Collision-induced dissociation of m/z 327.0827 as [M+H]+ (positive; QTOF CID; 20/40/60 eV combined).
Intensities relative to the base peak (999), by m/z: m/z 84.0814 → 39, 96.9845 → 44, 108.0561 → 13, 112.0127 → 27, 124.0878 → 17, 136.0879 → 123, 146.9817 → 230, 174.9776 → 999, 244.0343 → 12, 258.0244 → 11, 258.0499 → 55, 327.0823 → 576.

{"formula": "C14H13ClF2N4O", "precursor_ion": "C14H14ClF2N4O+", "fragments": "258.0499 C12H11ClF2NO+; 174.9776 C7H2ClF2O+; 146.9817 C6H2ClF2+", "diagnostic_ions": "84.0814 = tetrahydropyridinium (piperidine type)", "smiles": "c1(F)ccc(C(=O)N2CCCCC2c2nc[nH]n2)c(F)c1Cl"}
